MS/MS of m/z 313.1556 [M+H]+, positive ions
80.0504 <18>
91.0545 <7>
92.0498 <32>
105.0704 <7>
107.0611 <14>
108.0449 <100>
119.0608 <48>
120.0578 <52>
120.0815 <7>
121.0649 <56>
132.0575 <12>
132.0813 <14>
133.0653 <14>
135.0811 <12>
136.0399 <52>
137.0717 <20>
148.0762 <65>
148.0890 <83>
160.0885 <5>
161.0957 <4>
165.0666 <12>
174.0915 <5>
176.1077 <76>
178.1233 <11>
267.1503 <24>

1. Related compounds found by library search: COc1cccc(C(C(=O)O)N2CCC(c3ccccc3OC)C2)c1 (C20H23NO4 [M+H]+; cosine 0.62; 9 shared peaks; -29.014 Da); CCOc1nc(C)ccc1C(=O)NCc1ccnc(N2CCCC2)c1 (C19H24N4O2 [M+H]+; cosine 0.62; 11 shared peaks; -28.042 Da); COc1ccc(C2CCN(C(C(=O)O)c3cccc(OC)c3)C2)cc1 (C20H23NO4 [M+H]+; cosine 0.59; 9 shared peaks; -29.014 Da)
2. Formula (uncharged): C18H20N2O3
3. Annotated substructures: carboxylic acid; tertiary amine; benzene ring; pyridine
4. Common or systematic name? 2-(7-ethoxy-1,2,3,4-tetrahydroisoquinolin-2-yl)-2-(pyridin-3-yl)acetic acid
5. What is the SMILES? CCOc1ccc2c(c1)CN(C(C(=O)O)c1cccnc1)CC2
6. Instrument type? Bruker timsTOF Pro 2
7. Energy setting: 40 eV
8. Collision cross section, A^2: 176.4
